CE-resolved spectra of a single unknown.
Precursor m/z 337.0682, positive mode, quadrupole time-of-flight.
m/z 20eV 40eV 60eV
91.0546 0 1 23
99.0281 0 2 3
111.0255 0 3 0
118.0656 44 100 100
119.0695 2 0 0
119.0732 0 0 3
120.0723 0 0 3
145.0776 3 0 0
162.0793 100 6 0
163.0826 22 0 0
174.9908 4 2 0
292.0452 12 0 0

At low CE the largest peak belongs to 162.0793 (C9H10N2O+); by high CE, 118.0656 (C8H8N+) is largest.
By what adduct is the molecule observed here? [M+H]+
Which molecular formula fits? C15H16N2O3S2
Translate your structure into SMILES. c1cccc2c1N(S(=O)(=O)c1ccc(CC)s1)CC2C(N)=O
